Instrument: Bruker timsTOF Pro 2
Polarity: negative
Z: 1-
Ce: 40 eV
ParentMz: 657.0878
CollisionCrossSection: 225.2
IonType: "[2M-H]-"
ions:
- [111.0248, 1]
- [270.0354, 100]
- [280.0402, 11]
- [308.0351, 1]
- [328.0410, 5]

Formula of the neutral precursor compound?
C12H12FN3O5S
What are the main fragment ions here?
328.0410 C12H11FN3O5S-; 270.0354 C10H9FN3O3S-
Canonical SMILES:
Cn1ccc(NS(=O)(=O)c2ccc(OCC(=O)O)c(F)c2)n1
Known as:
2-{2-fluoro-4-[(1-methyl-1H-pyrazol-3-yl)sulfamoyl]phenoxy}acetic acid
